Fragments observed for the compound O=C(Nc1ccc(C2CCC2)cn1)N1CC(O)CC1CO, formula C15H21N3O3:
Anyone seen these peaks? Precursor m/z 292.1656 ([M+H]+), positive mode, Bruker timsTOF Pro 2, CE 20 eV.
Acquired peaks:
118.0871 999 C5H12NO2+
292.1659 781 C15H22N3O3+
175.0874 714 C10H11N2O+
149.1082 99 C9H13N2+
100.0764 47 C5H10NO+
147.0561 22 C8H7N2O+
Collision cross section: 171.1
